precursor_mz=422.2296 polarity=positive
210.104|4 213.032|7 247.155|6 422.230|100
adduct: [M+H]+
candidate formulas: C22H27N7O2 (-0.7 ppm), C19H31ClF3N5 (+0.7 ppm), C18H35ClF3NO4 (+3.9 ppm), C15H32FN9S2 (+4.1 ppm); 45 CHNOPSFCl formulas within 5 ppm
formula: C22H27N7O2
precursor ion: C22H28N7O2+
fragments: 247.155 C13H19N4O+
smiles: N1(c2cc(N3CCCC(NC(=O)c4cccc5[nH]c(C)nc45)C3)ncn2)CCOCC1
instrument: Orbitrap ID-X
collision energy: 20% (normalized)
